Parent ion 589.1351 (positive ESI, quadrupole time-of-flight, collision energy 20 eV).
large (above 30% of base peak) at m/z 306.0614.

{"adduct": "[2M+Na]+", "neutral_mass": "283.0724", "formula": "C12H14ClN3O3"}
